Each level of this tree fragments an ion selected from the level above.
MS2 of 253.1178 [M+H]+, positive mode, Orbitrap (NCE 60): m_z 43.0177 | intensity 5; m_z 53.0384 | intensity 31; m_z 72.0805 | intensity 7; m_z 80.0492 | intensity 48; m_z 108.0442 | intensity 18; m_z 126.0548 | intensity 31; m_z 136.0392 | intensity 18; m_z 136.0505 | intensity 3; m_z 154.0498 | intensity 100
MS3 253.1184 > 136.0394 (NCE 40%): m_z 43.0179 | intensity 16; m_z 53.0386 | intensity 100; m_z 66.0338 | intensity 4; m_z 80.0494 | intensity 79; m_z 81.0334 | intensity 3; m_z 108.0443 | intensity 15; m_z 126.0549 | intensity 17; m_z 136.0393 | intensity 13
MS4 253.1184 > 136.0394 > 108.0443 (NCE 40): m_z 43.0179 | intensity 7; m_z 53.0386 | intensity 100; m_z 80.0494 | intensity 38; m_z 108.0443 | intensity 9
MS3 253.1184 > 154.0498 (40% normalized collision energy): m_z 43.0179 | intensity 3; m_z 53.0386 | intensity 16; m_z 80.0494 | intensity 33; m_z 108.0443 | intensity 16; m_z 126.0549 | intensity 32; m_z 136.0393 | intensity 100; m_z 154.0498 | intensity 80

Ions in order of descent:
C12H17N2O4+ -(C5H11NO2)-> C7H6NO2+ -(CO)-> C6H6NO+
What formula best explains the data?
C12H16N2O4
In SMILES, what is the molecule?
CCCN(CC(=O)O)C(=O)c1ccc(C)[nH]c1=O
